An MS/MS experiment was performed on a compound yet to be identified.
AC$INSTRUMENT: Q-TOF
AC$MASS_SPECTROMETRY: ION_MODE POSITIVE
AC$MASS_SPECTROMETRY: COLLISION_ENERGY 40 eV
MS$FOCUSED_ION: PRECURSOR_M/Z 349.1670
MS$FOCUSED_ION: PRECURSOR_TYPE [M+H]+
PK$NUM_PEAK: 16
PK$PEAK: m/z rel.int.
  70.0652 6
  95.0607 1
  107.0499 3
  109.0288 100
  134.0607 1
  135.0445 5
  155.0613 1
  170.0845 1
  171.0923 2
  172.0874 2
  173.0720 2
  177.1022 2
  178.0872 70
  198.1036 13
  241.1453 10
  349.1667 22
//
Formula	C20H20N4O2
Smiles	Cc1occc1C(=O)N1CCN(c2ccnc(-c3ccccc3)n2)CC1
